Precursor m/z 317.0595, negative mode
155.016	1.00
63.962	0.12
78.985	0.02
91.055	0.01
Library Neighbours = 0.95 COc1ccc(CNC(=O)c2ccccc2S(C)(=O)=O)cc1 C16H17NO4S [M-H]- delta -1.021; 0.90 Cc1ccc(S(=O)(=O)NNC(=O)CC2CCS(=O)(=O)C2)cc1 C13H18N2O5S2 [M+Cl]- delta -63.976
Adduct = [M-H]-
Formula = C15H14N2O4S
Fragments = 63.962 O2S-
Smiles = Cc1oc(NC(=O)CS(=O)(=O)c2ccccc2)c(C#N)c1C
Instrument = Orbitrap ID-X
Collision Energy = NCE 30%
